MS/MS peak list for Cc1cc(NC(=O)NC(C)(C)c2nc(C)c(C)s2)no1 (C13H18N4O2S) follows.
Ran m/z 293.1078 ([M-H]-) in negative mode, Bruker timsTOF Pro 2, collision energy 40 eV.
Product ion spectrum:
* MZ=139.039 relInt=86 assignment=C5H5N3O2-
* MZ=97.028 relInt=8
* MZ=82.030 relInt=100 assignment=C4H4NO-
